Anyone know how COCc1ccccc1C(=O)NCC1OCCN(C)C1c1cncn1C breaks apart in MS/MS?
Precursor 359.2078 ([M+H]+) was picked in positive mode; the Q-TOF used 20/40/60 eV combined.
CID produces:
359.2091: 1000 C19H27N4O3+ | 112.0765: 808 C6H10NO+ | 149.0609: 461 C9H9O2+ | 125.0718: 419 C6H9N2O+ | 182.1300: 271 C9H16N3O+ | 302.1512: 264 C16H20N3O3+ | 194.1299: 128 C10H16N3O+ | 119.0504: 125 C8H7O+ | 91.0549: 117 C7H7+ | 137.0717: 79 C7H9N2O+ | 109.0769: 73 C6H9N2+ | 263.1400: 60 C14H19N2O3+
